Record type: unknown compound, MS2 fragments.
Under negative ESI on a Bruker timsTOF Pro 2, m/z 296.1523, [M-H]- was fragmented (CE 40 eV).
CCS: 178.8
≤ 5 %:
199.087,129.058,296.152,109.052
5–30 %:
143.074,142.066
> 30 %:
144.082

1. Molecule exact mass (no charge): 297.1590
2. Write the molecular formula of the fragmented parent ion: C16H18N5O-
3. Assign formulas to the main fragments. 199.087 C12H11N2O-, 144.082 C10H10N-, 143.074 C10H9N-, 142.066 C10H8N-, 129.058 C9H7N-
4. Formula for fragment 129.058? C9H7N-
5. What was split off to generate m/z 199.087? C4H7N3
6. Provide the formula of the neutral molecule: C16H19N5O
7. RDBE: 10
8. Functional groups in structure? amide, benzene ring, indole
9. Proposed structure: n1nc(CNC(=O)c2cc3c(C)c(C)ccc3[nH]2)n(C)c1C
10. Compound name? N-[(4,5-dimethyl-4H-1,2,4-triazol-3-yl)methyl]-4,5-dimethyl-1H-indole-2-carboxamide
